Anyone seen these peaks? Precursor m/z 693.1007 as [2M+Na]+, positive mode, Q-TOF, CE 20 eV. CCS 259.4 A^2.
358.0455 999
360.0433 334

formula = C16H14ClNO5
precursor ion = C32H28Cl2N2NaO10+
